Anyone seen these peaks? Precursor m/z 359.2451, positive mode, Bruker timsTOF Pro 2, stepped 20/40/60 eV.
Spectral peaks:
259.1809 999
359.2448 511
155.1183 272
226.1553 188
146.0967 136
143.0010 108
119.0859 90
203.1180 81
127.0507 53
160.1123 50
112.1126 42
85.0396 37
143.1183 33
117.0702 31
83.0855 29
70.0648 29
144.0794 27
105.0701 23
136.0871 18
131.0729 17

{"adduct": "[M+H]+", "formula": "C20H30N4O2", "groups": "amide; tertiary amine; urea; benzene ring", "name": "N1-[3,3-dimethyl-1-(1,2,3,4-tetrahydroisoquinolin-2-yl)butan-2-yl]azetidine-1,3-dicarboxamide", "smiles": "C1Cc2ccccc2CN1CC(NC(=O)N1CC(C(N)=O)C1)C(C)(C)C"}
